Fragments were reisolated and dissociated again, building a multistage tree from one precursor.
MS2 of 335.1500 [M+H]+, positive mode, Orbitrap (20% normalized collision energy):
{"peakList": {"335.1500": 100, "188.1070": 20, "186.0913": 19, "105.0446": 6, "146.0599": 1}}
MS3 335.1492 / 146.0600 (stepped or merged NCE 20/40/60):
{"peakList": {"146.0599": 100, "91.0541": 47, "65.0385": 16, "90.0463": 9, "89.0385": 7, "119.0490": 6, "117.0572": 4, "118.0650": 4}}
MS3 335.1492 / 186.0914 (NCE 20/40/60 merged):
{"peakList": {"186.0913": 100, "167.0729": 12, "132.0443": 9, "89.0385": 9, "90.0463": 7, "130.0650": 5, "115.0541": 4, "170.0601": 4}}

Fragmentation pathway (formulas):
C19H19N4O2+, minus C10H11N3O gives C9H8NO+
C19H19N4O2+, minus C7H7N3O gives C12H12NO+
Formula	C19H18N4O2
Smiles	CC(C)C(c1nc(-c2cccnc2)no1)N1Cc2ccccc2C1=O
